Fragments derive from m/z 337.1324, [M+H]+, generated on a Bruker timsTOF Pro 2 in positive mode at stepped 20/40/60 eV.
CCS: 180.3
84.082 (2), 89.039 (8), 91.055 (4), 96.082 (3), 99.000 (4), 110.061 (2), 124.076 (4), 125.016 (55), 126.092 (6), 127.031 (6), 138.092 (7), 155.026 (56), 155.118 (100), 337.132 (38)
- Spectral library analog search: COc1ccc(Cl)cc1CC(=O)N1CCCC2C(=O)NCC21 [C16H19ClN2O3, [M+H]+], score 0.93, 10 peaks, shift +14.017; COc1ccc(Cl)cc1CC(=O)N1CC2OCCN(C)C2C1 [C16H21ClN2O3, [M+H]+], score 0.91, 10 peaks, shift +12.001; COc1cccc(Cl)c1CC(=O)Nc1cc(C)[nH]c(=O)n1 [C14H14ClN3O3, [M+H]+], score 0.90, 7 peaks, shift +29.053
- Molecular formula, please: C17H21ClN2O3
- Structure, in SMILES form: C12CCCN(C(=O)Cc3cc(Cl)ccc3OC)C1CN(C)C2=O
